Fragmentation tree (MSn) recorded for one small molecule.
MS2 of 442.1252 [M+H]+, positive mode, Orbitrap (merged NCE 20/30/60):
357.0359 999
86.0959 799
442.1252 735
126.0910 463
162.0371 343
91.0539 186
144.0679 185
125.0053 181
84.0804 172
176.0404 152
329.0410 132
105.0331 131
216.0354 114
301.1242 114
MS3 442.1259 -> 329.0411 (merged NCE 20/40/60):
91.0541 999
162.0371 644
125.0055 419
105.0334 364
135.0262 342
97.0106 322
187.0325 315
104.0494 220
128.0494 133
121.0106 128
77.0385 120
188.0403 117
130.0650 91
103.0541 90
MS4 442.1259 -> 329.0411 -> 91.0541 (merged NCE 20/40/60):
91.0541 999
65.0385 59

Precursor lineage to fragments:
C22H24N3O3S2+ -(C6H11NO)-> C16H13N2O2S2+
Question: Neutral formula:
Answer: C22H23N3O3S2
Question: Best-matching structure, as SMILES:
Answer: O=C(CSc1nc(-c2ccccc2)[nH]c1S(=O)(=O)c1ccccc1)N1CCCCC1
